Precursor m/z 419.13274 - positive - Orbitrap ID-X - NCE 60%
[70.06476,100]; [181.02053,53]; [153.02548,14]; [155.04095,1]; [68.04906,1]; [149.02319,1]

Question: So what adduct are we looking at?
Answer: [M+H]+
Question: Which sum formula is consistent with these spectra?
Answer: C20H17F3N4O3
Question: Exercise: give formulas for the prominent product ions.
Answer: 181.02053 C8H3F2N2O+; 153.02548 C7H3F2N2+; 70.06476 C4H8N+
Question: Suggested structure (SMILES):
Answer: COc1ccc(NC(=O)N2CCCC2c2nc(-c3ccc(F)cc3F)no2)cc1F
Question: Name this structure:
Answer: 2-[3-(2,4-difluorophenyl)-1,2,4-oxadiazol-5-yl]-N-(3-fluoro-4-methoxyphenyl)pyrrolidine-1-carboxamide
